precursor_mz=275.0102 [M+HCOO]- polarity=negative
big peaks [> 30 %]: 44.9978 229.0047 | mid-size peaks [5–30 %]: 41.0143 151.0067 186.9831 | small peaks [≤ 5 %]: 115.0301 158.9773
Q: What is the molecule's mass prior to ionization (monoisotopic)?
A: 230.0126
Q: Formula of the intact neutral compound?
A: C8H8Cl2N4
Q: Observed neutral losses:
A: CH2O2 (formic acid from the adduct) to 229.0047
Q: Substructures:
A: guanidine, benzene ring, aryl chloride
Q: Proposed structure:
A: NC(N)=NN=Cc1cccc(Cl)c1Cl
Q: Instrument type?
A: Orbitrap ID-X, MSn scans merged into one pseudo-MS2
Q: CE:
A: stepped or merged NCE 15/20/40/60
